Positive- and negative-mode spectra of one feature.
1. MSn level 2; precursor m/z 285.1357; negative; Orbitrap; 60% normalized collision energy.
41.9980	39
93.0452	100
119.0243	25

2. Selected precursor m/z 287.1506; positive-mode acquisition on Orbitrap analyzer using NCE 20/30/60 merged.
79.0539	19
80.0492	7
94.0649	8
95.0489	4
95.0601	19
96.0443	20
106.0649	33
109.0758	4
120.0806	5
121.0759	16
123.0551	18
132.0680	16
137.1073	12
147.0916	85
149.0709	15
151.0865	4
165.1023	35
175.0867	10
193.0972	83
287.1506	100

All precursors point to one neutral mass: 286.1430 from 285.1357 as [M-H]-, 286.1433 from 287.1506 as [M+H]+.
Question: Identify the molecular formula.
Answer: C15H18N4O2
Question: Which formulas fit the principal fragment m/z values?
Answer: from the [M-H]- precursor, 93.0452 C5H5N2-; 41.9980 CNO-
Question: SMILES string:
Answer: Cn1cc(C(=O)Nc2ccncc2)c(C2CCOCC2)n1
